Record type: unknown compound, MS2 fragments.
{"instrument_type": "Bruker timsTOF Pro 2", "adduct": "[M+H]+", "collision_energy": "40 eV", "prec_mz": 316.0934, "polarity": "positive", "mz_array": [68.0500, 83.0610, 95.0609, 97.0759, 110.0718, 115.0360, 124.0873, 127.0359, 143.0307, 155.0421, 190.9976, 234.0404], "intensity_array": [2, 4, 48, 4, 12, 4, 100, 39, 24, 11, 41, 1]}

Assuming [M+H]+, what neutral mass results? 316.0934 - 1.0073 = 315.0861 Da.
Taking C13H15F2N3O2S from the 51 candidates at 10 ppm (+2.6 ppm error, RDBE 7).
Observed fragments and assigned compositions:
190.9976 C7H5F2O2S+, loss of C6H11N3
127.0359 C7H5F2+, loss of C6H11N3O2S
124.0873 C6H10N3+, loss of C7H6F2O2S
110.0718 C5H8N3+, loss of C8H8F2O2S
97.0759 C5H9N2+, loss of C8H7F2NO2S
95.0609 C5H7N2+, loss of C8H9F2NO2S
83.0610 C4H7N2+, loss of C9H9F2NO2S
Final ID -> Cc1cc(F)c(S(=O)(=O)N(C)Cc2cnn(C)c2)cc1F | C13H15F2N3O2S
